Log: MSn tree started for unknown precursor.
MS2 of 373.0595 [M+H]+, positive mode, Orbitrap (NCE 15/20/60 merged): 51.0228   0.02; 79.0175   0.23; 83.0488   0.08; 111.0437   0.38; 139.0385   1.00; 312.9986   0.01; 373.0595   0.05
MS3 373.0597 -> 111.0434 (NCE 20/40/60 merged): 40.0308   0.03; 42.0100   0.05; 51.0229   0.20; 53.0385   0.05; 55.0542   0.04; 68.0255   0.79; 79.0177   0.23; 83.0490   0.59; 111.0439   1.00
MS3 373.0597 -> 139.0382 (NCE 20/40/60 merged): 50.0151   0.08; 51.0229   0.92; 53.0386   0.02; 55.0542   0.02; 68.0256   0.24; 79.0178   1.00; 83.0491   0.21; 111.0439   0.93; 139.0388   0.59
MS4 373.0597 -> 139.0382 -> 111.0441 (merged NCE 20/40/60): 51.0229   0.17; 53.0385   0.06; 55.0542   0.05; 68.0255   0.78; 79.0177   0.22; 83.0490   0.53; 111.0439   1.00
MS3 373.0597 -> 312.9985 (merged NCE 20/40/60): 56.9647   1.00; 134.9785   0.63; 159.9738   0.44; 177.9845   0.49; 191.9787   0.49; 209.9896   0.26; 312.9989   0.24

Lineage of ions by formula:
C16H13N4O5S+ -(C10H6N4O3S)-> C6H7O2+
C16H13N4O5S+ -(C9H6N4O2S)-> C7H7O3+ -(CO)-> C6H7O2+
Formula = C16H12N4O5S
Name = METHYL 5-({[2-(FURAN-2-YL)-4-OXO-4H,5H-PYRAZOLO[1,5-D][1,2,4]TRIAZIN-7-YL]SULFANYL}METHYL)FURAN-2-CARBOXYLATE
Smiles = COC(=O)c1ccc(CSc2n[nH]c(=O)c3cc(-c4ccco4)nn23)o1
